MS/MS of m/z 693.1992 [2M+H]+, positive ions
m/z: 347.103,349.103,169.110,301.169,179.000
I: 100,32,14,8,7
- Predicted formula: C15H15ClN6O2
- What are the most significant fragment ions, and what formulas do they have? 179.000 C8H4ClN2O+, 169.110 C7H13N4O+
- Predicted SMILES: O=C(c1n[nH]c2ccc(Cl)cc12)N1CCCC(c2nc(=O)[nH][nH]2)C1
- Proposed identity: 5-[1-(5-chloro-1H-indazole-3-carbonyl)piperidin-3-yl]-2,3-dihydro-1H-1,2,4-triazol-3-one
- Which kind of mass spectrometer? Bruker timsTOF Pro 2
- Collision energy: 20/40/60 eV combined
- CCS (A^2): 232.0
